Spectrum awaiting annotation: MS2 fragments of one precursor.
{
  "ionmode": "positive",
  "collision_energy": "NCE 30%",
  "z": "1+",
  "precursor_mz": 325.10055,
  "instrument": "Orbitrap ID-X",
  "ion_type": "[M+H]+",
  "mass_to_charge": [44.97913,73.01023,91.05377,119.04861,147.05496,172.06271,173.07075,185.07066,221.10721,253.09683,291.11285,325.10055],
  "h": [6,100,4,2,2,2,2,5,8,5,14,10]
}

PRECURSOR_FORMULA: C18H17N2O2S+. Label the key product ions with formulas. 291.11285 C18H15N2O2+, 221.10721 C15H13N2+, 73.01023 C3H5S+. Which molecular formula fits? C18H16N2O2S. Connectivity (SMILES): C(C(=O)c1ccccc1)n1c(=O)n(CC2CS2)c2ccccc21.
